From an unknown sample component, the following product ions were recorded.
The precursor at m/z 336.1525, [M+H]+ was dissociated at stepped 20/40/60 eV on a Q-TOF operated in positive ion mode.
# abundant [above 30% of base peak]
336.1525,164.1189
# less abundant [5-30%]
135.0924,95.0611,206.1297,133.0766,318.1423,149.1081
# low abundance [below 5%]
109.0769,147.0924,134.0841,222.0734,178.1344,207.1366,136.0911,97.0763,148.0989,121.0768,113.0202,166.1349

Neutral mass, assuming [M+H]+: 336.1525 - 1.0073 = 335.1452 Da.
With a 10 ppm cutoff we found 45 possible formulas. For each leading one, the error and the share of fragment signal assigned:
C12H17N9O3 -0.6 ppm, 97%
C14H20F3N3O3 -1.4 ppm, 100%
C17H19F2N3O2 +2.1 ppm, 100%
C17H22FN3OS -4.6 ppm, 98%
C13H26N3O3PS +5.9 ppm, 100%
Fragments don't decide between C17H19F2N3O2 and C14H20F3N3O3 here. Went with C17H19F2N3O2 (+2.1 ppm, RDBE 9).
Observed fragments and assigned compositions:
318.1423 C17H18F2N3O+, loss of water (H2O)
222.0734 C12H10F2NO+, loss of C5H10N2O
178.1344 C10H16N3+, loss of C7H4F2O2
134.0841 C8H10N2+, loss of C9H10F2NO2
The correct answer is 2-(3,4-difluorophenoxy)-1-[3-(3-methyl-1H-pyrazol-5-yl)piperidin-1-yl]ethan-1-one, C17H19F2N3O2, SMILES Cc1cc(C2CCCN(C(=O)COc3ccc(F)c(F)c3)C2)[nH]n1.
